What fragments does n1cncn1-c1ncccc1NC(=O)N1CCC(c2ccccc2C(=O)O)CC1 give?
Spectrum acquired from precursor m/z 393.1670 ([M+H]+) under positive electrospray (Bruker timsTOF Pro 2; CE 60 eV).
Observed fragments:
91.029 15 C5H3N2+
91.054 21 C7H7+
105.070 15 C8H9+
115.054 17 C9H7+
117.069 23 C9H9+
128.062 100 C10H8+
133.052 14
134.033 17 C6H4N3O+
143.086 52 C11H11+
153.071 19 C12H9+
161.047 46
188.056 17 C8H6N5O+
CCS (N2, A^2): 192.3
